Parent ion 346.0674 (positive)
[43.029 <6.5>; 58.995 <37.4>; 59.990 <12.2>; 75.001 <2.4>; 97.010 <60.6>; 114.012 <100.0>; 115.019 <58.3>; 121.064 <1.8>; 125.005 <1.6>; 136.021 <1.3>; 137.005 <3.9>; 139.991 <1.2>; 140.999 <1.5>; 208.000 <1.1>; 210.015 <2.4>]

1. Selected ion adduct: [M+H]+
2. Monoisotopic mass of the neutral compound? 345.0606
3. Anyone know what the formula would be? C16H15N3O2S2
4. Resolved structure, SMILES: Cc1ccc(OCc2nnc(NC(=O)Cc3cccs3)s2)cc1
5. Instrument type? Orbitrap ID-X
6. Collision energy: NCE 60%
